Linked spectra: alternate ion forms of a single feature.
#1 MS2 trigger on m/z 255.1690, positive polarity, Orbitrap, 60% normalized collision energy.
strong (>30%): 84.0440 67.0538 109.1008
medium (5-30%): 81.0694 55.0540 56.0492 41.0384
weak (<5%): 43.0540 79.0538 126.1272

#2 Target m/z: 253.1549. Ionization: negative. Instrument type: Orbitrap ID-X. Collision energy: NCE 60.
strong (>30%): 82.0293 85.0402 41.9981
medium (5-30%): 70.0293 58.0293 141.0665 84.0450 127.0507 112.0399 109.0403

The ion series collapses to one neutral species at 254.1617 from 255.1690 as [M+H]+, 254.1622 from 253.1549 as [M-H]-.
What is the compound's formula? C13H22N2O3. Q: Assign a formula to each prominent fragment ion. from the [M+H]+ precursor, 109.1008 C8H13+; 84.0440 C4H6NO+; 81.0694 C6H9+; 67.0538 C5H7+; 55.0540 C4H7+. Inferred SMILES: CC1CCCC(O)(CNC(=O)C2CCC(=O)N2)C1.
